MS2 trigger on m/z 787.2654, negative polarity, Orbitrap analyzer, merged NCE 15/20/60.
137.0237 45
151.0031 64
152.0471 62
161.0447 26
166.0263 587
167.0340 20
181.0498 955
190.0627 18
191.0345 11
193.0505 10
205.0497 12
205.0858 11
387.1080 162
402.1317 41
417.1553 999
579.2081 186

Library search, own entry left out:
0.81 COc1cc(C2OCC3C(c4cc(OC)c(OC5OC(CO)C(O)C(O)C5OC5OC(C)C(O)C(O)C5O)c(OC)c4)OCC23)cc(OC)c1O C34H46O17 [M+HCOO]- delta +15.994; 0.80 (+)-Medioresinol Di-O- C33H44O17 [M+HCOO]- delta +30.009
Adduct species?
[M+HCOO]-
State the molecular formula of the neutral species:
C34H46O18
Product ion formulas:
579.2081 C28H35O13-; 417.1553 C22H25O8-; 181.0498 C9H9O4-
Class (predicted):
Lignan glycosides
Structural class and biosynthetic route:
Shikimates and Phenylpropanoids > Lignans
Give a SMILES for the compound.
COc1cc(C2OCC3C(c4cc(OC)c(OC5OC(CO)C(O)C(O)C5O)c(OC)c4)OCC23)cc(OC)c1OC1OC(CO)C(O)C(O)C1O
So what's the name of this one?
Liriodendrin
Which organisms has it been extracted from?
Eleutherococcus senticosus, Viscum album, Kalopanax septemlobus, Sargentodoxa cuneata and others
